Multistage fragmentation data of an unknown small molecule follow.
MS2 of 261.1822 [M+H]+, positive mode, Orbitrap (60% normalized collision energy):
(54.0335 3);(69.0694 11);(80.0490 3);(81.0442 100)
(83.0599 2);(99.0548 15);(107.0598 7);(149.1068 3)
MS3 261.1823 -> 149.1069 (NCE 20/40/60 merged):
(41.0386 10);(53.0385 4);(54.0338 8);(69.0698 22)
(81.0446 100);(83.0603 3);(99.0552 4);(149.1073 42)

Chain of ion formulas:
C13H21N6+ -(C4H8N4)-> C9H13N2+
Elemental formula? C13H20N6
Inferred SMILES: CNCc1cn(Cc2ccn(C3CCCC3)n2)nn1
